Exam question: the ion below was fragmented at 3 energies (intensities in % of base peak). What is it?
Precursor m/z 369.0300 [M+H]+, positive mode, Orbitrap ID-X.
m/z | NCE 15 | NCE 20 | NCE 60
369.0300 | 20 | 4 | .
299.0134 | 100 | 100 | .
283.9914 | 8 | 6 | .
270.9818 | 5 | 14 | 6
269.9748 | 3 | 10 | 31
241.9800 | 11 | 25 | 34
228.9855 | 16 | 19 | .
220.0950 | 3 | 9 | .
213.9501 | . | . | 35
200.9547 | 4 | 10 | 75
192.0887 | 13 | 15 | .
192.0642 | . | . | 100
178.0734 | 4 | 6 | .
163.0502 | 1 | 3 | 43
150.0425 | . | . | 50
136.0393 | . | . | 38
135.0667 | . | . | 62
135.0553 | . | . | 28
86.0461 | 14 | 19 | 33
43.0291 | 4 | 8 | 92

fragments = 228.9855 C9H10BrO2+, 200.9547 C7H6BrO2+, 86.0461 CH4N5+
formula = C12H13BrN6O3
smiles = CCOc1cc(C=Nn2nnnc2N)c(Br)cc1OC(C)=O
